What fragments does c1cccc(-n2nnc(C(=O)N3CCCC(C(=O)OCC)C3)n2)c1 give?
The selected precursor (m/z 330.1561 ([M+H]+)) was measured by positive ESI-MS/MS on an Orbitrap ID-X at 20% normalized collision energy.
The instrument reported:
TALL: m/z 302.1500, 156.1017, 202.1073
MEDIUM: m/z 184.0967, 128.0704, 158.1175, 92.0494, 330.1541, 84.0806, 152.0705, 274.1182
SHORT: m/z 246.1487, 105.0446, 112.1119, 112.0756
